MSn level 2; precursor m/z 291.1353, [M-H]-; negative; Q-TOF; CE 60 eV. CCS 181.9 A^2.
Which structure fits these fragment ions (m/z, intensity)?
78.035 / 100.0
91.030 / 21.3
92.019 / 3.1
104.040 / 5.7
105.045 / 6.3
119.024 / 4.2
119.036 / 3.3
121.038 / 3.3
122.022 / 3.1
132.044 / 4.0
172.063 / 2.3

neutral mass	292.1423
precursor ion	C15H19N2O4-
formula	C15H20N2O4
rdbe	7
groups	carboxylic acid, amide, methoxy, pyridine
smiles	COCC1(NC(=O)c2ccnc(C(=O)O)c2)CCCCC1
name	4-{[1-(methoxymethyl)cyclohexyl]carbamoyl}pyridine-2-carboxylic acid
